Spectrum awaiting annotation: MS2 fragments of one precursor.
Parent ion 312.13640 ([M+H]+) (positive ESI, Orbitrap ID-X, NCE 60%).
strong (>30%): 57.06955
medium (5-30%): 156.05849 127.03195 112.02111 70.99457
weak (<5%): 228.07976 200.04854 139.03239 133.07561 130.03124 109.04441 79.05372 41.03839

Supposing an [M+H]+ ion, M works out to 312.13640 - 1.0073 = 311.1291 Da.
Of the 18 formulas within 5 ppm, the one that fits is C14H21N3O3S (-4.0 ppm, RDBE 6).
Top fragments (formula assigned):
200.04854 C7H10N3O2S+, loss of C7H12O
156.05849 C6H10N3S+, loss of C8H12O3
127.03195 C5H7N2S+, loss of C9H15NO3
112.02111 C5H6NS+, loss of C9H16N2O3
57.06955 C4H9+, loss of C10H13N3O3S; butyl cation
The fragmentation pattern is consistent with CCOC(=O)N1CCc2nc(NC(=O)C(C)(C)C)sc2C1, formula C14H21N3O3S.
